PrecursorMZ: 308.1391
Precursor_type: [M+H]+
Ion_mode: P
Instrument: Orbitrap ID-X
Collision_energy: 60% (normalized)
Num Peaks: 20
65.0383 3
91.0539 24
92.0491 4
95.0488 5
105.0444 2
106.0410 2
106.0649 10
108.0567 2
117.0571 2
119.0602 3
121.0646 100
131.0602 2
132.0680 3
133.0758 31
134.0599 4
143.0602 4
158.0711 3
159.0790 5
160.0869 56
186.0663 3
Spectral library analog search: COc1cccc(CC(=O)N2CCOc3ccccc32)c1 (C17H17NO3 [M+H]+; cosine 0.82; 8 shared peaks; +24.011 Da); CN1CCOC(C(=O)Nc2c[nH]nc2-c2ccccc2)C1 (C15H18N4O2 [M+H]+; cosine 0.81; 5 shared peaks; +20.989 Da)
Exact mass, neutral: 307.1321
Formula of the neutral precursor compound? C18H17N3O2
Signature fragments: 91.0539 = benzyl/tropylium
Structural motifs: amide, methoxy, benzene ring, pyrazole
Any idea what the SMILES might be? c1cc(NC(=O)Cc2cccc(OC)c2)ccc1-c1ccn[nH]1
